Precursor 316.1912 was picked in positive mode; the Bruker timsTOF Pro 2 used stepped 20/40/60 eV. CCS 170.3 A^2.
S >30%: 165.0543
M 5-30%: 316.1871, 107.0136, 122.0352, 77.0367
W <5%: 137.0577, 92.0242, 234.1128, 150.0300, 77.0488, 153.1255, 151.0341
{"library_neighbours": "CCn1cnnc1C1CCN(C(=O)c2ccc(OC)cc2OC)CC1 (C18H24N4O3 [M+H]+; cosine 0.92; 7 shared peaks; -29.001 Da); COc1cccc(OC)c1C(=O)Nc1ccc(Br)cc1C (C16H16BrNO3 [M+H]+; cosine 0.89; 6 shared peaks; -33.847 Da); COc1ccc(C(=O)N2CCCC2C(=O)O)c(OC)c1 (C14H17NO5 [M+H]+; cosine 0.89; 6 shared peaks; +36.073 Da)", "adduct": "[M+H-H2O]+", "formula": "C19H27NO4", "precursor_ion": "C19H26NO3+", "fragments": "165.0543 C9H9O3+; 137.0577 C8H9O2+; 122.0352 C7H6O2+; 92.0242 C6H4O+; 77.0367 C6H5+", "diagnostic_ions": "77.0367 = phenyl", "smiles": "O(C)c1cccc(OC)c1C(=O)N1CCCC1C1CCCCC1O"}
